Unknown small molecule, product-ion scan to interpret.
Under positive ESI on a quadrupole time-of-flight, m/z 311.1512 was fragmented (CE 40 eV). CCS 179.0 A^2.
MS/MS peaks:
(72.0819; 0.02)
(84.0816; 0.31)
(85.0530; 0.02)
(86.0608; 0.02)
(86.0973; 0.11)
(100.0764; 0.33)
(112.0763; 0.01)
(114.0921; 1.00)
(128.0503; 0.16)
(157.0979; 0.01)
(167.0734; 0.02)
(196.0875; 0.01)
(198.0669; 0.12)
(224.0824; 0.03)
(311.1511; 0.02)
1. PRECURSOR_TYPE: [M+H]+
2. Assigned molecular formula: C17H18N4O2
3. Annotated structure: CCN1CCOC(c2nnc(-c3ccc4ccccc4n3)o2)C1
